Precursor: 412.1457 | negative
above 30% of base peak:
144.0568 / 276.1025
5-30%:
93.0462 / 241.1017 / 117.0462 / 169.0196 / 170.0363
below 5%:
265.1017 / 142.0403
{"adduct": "[M-H]-", "candidate_formulas": "C13H28F4N3O3PS (+1.1 ppm), C20H23N5O3S (+2.0 ppm), C16H29Cl2F4NO2 (+4.4 ppm), C20H26ClF2N3S (+6.2 ppm); 137 CHNOPSFCl formulas within 10 ppm", "formula": "C20H23N5O3S", "smiles": "CCN(CC)S(=O)(=O)c1cc(NC(=O)c2cnn(-c3cccnc3)c2)ccc1C", "instrument": "Bruker timsTOF Pro 2", "collision_energy": "40 eV", "ccs": "205.7"}
